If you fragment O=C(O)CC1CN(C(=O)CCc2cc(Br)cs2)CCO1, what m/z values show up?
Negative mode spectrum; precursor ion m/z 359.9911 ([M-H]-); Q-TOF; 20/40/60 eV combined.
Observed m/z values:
78.9193 (441, Br-), 134.9903 (32, C7H3OS-), 144.0662 (154, C6H10NO3-), 188.9377 (55, C6H6BrS-), 232.9279 (999), 359.9919 (853, C13H15BrNO4S-)
CCS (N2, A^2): 175.6
